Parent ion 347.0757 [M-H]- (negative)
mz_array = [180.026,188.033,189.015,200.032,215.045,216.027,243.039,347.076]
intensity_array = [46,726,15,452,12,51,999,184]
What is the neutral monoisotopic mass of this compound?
348.0834
Which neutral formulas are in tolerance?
C16H11F3N4O2 (-1.2 ppm), C10H19ClF2N4O3S (-1.3 ppm), C9H11F3N10S (-3.2 ppm), C11H9FN10O3 (-3.8 ppm), C18H12N4O4 (-8.3 ppm); 113 CHNOPSFCl formulas within 10 ppm
What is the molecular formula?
C16H11F3N4O2
Elemental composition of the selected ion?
C16H10F3N4O2-
Fragment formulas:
200.032 C9H5F3NO-, 188.033 C8H5F3NO-, 180.026 C9H4F2NO-
SMILES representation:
O=C(NCc1nc(-c2ccccn2)no1)c1cccc(C(F)(F)F)c1
Instrument:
Bruker timsTOF Pro 2
Collision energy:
20 eV
Collision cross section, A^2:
183.2
